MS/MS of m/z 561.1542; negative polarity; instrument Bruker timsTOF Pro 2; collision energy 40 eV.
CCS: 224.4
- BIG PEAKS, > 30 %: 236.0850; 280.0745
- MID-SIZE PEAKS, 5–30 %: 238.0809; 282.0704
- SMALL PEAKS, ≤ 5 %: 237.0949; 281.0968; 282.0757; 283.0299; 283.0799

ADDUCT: [2M-H]-
NEUTRAL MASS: 281.0819
FORMULA: C14H16ClNO3
FRAGMENTS: 280.0745 C14H15ClNO3-, 236.0850 C13H15ClNO-
SMILES: Cc1ccc(C(=O)N2CCCC(C(=O)O)C2)cc1Cl
